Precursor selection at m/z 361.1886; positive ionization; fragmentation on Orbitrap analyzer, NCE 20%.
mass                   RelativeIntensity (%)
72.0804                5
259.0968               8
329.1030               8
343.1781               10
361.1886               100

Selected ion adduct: [M+Na]+. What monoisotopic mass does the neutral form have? 338.1994. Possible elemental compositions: C21H26N2O2 (-0.1 ppm), C13H28ClFN6O (-1.0 ppm), C11H24F2N8O2 (+1.0 ppm); 13 CHNOPSFCl formulas within 5 ppm. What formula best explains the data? C21H26N2O2. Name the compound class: Benzene and substituted derivatives / Diphenylmethanes. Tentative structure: Cc1cccc(C(O)(C(=O)NN2CCCCC2)c2cccc(C)c2)c1.
